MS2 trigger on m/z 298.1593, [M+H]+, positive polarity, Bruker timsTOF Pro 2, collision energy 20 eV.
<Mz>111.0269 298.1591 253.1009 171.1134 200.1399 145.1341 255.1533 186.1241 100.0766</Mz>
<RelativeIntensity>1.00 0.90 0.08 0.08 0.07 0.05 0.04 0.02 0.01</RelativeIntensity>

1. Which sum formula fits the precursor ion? C14H24N3O2S+
2. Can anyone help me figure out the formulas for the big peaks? 253.1009 C12H17N2O2S+, 200.1399 C9H18N3O2+, 171.1134 C8H15N2O2+, 145.1341 C7H17N2O+, 111.0269 C6H7S+
3. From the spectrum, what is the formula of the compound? C14H23N3O2S
4. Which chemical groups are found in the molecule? tertiary amine; urea; morpholine; thiophene
5. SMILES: c1(CNC(=O)N2CCOC(CN(C)C)C2)cc(C)cs1
